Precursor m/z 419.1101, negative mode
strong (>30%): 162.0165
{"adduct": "[M+Cl]-", "candidate_formulas": "C17H19F3N4O3 (-0.6 ppm), C13H25ClN4O7 (-1.2 ppm), C17H31Cl2O3P (+5.0 ppm); 63 CHNOPSFCl formulas within 5 ppm", "formula": "C17H19F3N4O3", "groups": "amide, pyridine, pyrazole, trifluoromethyl", "smiles": "CC1Cc2c(C(=O)NCCOc3ncccc3C(F)(F)F)n[nH]c2C(C)O1", "instrument": "Orbitrap ID-X", "collision_energy": "merged NCE 15/20/60"}
